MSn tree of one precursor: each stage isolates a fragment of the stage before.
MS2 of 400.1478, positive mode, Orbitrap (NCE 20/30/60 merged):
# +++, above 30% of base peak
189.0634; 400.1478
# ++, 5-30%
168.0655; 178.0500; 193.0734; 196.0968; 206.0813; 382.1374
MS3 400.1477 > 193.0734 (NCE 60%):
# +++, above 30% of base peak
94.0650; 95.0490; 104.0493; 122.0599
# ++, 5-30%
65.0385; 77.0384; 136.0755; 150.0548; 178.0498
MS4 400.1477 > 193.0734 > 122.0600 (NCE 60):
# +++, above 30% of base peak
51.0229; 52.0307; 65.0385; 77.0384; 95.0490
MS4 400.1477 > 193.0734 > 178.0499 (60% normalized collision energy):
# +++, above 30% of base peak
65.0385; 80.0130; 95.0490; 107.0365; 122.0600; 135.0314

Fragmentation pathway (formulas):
C18H21F3N3O4+ -(C8H10F3N2O)-> C10H11NO3+ -(C3H3O2)-> C7H8NO+
C18H21F3N3O4+ -(C8H10F3N2O)-> C10H11NO3+ -(CH3)-> C9H8NO3+
Which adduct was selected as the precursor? [M+H]+. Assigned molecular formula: C18H20F3N3O4. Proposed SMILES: COc1cc(NC(=O)Cn2nc(C(F)(F)F)c3c2CCC3)cc(OC)c1OC.
